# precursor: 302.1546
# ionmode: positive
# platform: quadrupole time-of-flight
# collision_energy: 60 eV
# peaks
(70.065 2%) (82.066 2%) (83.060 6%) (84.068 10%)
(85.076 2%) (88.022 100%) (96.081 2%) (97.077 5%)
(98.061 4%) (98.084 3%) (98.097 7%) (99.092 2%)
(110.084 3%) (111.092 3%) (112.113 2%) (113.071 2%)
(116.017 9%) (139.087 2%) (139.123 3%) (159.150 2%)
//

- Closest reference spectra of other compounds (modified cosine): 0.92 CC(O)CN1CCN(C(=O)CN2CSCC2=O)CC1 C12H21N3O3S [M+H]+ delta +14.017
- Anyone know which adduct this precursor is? [M+H]+
- Mass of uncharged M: 301.1460
- Formulas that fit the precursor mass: C18H20FNO2 (-1.6 ppm), C13H23N3O3S (+4.4 ppm), C13H23F4NS (-4.7 ppm); 28 CHNOPSFCl formulas within 10 ppm
- What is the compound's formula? C13H23N3O3S
- What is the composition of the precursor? C13H24N3O3S+
- Which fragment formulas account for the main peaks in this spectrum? 116.017 C4H6NOS+; 98.097 C6H12N+; 98.084 C5H10N2+; 98.061 C5H8NO+; 97.077 C5H9N2+; 88.022 C3H6NS+; 84.068 C4H8N2+; 83.060 C4H7N2+
- How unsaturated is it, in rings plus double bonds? 4
- 2D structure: CCC(O)CN1CCN(C(=O)CN2CSCC2=O)CC1
